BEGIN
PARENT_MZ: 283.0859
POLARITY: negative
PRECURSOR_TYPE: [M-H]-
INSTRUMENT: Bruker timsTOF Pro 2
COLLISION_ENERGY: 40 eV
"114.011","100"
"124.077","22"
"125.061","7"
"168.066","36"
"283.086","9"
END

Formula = C13H17ClN2O3
Precursor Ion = C13H16ClN2O3-
Fragments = 168.066 C8H10NO3-; 124.077 C7H10NO-; 114.011 C5H5ClN-
Groups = carboxylic acid, amide, aryl chloride
Smiles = Cn1cc(Cl)cc1C(=O)NC1CCC(C(=O)O)CC1
